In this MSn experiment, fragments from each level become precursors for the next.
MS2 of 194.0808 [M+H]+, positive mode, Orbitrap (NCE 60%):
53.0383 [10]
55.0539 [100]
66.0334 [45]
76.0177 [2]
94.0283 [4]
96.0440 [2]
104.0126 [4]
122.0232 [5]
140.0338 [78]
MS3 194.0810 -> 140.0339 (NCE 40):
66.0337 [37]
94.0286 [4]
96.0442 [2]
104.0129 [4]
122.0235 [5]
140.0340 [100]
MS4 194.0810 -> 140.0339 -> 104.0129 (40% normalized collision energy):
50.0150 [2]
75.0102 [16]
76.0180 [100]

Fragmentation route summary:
C10H12NO3+ -(C4H6)-> C6H6NO3+ -(H4O2)-> C6H2NO+
- Determine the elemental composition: C10H11NO3
- Please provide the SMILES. O=C(O)c1ccnc(OC2CCC2)c1
